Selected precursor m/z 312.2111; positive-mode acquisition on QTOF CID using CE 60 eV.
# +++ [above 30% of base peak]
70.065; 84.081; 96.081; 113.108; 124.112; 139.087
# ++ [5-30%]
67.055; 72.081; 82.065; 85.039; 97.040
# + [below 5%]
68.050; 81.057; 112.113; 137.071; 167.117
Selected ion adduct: [M+H]+. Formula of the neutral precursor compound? C16H29N3OS. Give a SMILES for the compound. CCSC1CCC(NC(=O)N2CCC(N3CCCC3)C2)C1.
